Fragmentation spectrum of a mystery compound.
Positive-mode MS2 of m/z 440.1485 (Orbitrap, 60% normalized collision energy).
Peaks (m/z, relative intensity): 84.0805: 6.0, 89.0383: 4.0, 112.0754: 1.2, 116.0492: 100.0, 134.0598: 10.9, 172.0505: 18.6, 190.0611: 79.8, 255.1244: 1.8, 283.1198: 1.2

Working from [M+H]+: M = 440.1485 - 1.0073 = 439.1412 Da.
Taking C22H22ClN5O3 from the 110 candidates at 5 ppm (+0.2 ppm error, RDBE 14).
Here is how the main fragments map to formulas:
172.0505 C9H6N3O+, loss of C13H17ClN2O2
134.0598 C8H8NO+, loss of C14H15ClN4O2
116.0492 C8H6N+, loss of C14H17ClN4O3
89.0383 C7H5+, loss of C15H18ClN5O3
84.0805 C5H10N+, loss of C17H13ClN4O3; tetrahydropyridinium (piperidine type)
Fragmentation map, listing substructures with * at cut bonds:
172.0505 *C(=O)c1cc(-c2ccccn2)n[nH]1
84.0805 *C1CCCN(*)C1
So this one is N-(5-CHLORO-2-METHOXYPHENYL)-1-[5-(PYRIDIN-2-YL)-1H-PYRAZOLE-3-CARBONYL]PIPERIDINE-3-CARBOXAMIDE, C22H22ClN5O3, with SMILES COc1ccc(Cl)cc1NC(=O)C1CCCN(C(=O)c2cc(-c3ccccn3)n[nH]2)C1.
